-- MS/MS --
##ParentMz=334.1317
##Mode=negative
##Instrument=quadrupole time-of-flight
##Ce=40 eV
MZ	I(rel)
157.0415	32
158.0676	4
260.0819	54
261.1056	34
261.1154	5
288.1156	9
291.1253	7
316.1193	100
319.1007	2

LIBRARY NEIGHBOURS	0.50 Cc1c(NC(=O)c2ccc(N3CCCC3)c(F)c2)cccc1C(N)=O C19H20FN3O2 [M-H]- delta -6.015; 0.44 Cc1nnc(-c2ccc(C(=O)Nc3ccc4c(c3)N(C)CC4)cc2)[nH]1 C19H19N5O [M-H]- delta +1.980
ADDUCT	[M-H]-
CANDIDATE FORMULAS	C18H17N5O2 (+2.2 ppm), C17H22ClN3O2 (-3.2 ppm), C12H24F3NO4S (+3.5 ppm); 49 CHNOPSFCl formulas within 10 ppm
FORMULA	C18H17N5O2
NAME	2-methyl-6-[4-(1-methyl-1H-1,2,4-triazol-3-yl)benzamido]benzamide
SMILES	Cc1cccc(NC(=O)c2ccc(-c3ncn(C)n3)cc2)c1C(N)=O
